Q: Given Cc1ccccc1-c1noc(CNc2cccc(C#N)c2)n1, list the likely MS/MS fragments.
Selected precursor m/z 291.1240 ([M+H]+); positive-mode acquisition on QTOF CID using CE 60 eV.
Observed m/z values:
# Intense (over 30%)
77.039 [C6H5+] 91.054 [C7H7+] 102.035 [C7H4N+] 104.050 [C7H6N+] 106.065 [C7H8N+] 131.061 [C8H7N2+]
# Moderate (5 to 30%)
79.054 [C6H7+] 118.053 [C7H6N2+]
